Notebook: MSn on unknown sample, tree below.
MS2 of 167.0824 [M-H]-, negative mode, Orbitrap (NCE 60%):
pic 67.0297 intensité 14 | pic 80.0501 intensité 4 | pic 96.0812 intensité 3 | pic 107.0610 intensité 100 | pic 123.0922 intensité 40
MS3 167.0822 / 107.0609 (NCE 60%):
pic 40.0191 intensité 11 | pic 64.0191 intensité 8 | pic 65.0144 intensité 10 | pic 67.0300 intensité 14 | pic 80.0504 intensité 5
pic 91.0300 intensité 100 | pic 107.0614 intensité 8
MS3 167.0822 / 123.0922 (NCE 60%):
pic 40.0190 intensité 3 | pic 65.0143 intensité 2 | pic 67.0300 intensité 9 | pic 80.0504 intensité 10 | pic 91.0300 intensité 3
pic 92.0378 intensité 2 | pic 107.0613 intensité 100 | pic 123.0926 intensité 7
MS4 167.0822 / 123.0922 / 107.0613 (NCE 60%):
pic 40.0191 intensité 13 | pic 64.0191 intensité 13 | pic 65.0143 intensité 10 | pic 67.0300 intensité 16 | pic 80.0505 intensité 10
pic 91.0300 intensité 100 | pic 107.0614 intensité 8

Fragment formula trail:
C8H11N2O2-, minus C2H4O2 gives C6H7N2-
C8H11N2O2-, minus CO2 gives C7H11N2-, minus CH4 gives C6H7N2-
- Molecular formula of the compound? C8H12N2O2
- Proposed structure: CC(C)(C)c1[nH]cnc1C(=O)O
